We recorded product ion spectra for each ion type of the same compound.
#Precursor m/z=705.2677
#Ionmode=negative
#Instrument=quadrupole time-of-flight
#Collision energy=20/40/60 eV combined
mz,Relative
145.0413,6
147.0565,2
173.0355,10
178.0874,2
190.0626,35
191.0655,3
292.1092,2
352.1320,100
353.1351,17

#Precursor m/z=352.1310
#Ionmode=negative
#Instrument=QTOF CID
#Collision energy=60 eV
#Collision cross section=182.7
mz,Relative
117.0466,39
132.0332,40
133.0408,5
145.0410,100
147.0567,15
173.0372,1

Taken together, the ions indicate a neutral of 353.1375 from 705.2677 as [2M-H]-, 353.1383 from 352.1310 as [M-H]-.
{"formula": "C19H19N3O4", "fragments": "from the [2M-H]- precursor, 352.1320 C19H18N3O4-, 190.0626 C9H8N3O2-, 173.0355 C9H5N2O2-, 145.0413 C8H5N2O-", "smiles": "Cc1ccccc1C(CC(=O)O)NC(=O)Cn1c(=O)[nH]c2ccccc21", "name": "3-(2-methylphenyl)-3-[2-(2-oxo-2,3-dihydro-1H-1,3-benzodiazol-1-yl)acetamido]propanoic acid"}
